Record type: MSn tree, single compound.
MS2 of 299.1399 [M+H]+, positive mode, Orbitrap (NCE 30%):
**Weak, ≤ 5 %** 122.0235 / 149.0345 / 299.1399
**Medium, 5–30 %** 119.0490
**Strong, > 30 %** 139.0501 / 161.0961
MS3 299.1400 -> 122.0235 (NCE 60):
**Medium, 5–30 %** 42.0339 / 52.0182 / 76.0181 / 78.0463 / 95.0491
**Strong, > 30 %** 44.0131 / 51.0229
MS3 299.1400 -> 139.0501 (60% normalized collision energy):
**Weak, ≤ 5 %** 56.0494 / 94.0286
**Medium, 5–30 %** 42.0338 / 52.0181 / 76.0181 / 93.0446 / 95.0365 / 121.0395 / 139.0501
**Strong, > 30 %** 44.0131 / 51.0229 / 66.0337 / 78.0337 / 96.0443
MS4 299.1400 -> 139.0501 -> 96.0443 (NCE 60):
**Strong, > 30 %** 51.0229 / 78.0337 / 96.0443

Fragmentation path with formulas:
C17H19N2O3+ -(C11H15NO)-> C6H4NO2+
C17H19N2O3+ -(C11H12O)-> C6H7N2O2+ -(CHNO)-> C5H6NO+
formula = C17H18N2O3
smiles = CC1(C)CC(NC(=O)c2cc[nH]c(=O)c2)c2ccccc2O1
